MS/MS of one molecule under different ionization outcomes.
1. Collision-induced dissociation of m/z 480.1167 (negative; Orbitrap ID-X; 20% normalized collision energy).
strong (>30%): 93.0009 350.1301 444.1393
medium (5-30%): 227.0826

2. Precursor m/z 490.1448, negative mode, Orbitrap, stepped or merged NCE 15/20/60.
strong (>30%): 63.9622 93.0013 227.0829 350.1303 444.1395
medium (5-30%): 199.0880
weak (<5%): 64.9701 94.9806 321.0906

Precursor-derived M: 445.1473 from 480.1167 as [M+Cl]-; 445.1466 from 490.1448 as [M+HCOO]-.
Q: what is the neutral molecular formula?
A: C22H24FN3O4S
Q: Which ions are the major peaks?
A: from the [M+Cl]- precursor, 444.1393 C22H23FN3O4S-, 350.1301 C20H17FN3O2-, 227.0826 C13H11N2O2-, 93.0009 C2H5O2S-
Q: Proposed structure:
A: CCS(=O)(=O)N1CCCc2cc(NC(=O)C3CC(=O)N(c4ccc(F)cc4)C3)ccc21
